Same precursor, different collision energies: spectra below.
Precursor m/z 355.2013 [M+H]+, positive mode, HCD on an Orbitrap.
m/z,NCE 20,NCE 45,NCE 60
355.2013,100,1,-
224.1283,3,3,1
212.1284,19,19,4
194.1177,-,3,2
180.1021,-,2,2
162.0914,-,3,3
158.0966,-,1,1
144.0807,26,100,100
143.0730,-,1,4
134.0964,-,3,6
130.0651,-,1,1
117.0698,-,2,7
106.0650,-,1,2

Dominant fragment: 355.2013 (C21H27N2O3+) at low energy, 144.0807 (C10H10N+) at high energy.
{"fragments": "212.1284 C11H18NO3+, 144.0807 C10H10N+", "formula": "C21H26N2O3", "np_class": "Alkaloids / Tryptophan alkaloids", "smiles": "COC(=O)C1C(O)CCC2CN3CCc4c([nH]c5ccccc45)C3CC21", "reported_from": "Catharanthus roseus, Rauvolfia serpentina, Uncaria callophylla, Catharanthus lanceus and 34 more"}
